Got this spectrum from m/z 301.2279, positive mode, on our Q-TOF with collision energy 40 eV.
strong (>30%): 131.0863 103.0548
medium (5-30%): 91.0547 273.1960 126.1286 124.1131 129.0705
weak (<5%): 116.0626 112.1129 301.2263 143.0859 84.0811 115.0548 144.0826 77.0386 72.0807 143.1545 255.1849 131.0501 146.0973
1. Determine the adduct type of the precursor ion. [M+H]+
2. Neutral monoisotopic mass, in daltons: 300.2202
3. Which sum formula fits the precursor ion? C19H29N2O+
4. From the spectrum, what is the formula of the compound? C19H28N2O
5. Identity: 1-phenyl-N-[(1-propylpyrrolidin-3-yl)methyl]cyclobutane-1-carboxamide
6. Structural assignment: CCCN1CCC(CNC(=O)C2(c3ccccc3)CCC2)C1
